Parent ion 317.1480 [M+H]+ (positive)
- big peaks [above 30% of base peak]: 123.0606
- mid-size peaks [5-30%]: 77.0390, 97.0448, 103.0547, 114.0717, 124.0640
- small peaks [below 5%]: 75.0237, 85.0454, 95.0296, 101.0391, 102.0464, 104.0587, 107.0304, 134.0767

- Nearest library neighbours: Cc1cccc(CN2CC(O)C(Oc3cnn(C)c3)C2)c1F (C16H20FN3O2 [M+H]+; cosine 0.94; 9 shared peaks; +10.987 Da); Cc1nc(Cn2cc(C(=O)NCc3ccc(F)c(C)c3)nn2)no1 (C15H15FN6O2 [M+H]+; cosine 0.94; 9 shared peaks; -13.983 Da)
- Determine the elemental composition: C15H19F3N2O2
- What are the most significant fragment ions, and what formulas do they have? 123.0606 C8H8F+, 114.0717 C6H9FN+, 103.0547 C8H7+, 97.0448 C6H6F+, 77.0390 C6H5+
- Top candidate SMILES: Cc1cc(CNC(=O)N2CCC(O)(C(F)F)CC2)ccc1F
- Which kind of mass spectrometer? Bruker timsTOF Pro 2
- Energy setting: 60 eV
- CCS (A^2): 171.7
